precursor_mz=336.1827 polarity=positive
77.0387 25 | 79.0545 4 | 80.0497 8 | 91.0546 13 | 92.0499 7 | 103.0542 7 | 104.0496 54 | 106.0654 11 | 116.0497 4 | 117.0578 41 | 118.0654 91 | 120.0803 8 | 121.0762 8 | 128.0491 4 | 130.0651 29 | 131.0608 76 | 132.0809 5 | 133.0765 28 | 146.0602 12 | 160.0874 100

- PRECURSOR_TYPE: [M+H]+
- Possible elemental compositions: C19H21N5O (+2.4 ppm), C11H22F5N5O (+2.9 ppm), C18H26ClN3O (-3.0 ppm), C16H27F2NO2S (+7.1 ppm); 26 CHNOPSFCl formulas within 10 ppm
- Give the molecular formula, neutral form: C19H21N5O
- Functional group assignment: lactam, nitrile, pyridine
- Compound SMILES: Cc1cc(C)c(C#N)c(NCC2CC(=O)N(C)C2c2cccnc2)n1
- Proposed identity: 4,6-dimethyl-2-({[(2R,3S)-1-methyl-5-oxo-2-(pyridin-3-yl)pyrrolidin-3-yl]methyl}amino)pyridine-3-carbonitrile
- Which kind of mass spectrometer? Bruker timsTOF Pro 2
- Energy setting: 60 eV
- CCS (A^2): 183.6
